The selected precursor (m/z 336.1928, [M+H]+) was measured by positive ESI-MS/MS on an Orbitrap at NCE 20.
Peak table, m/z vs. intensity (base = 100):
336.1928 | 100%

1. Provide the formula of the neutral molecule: C18H21N7
2. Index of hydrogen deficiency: 12
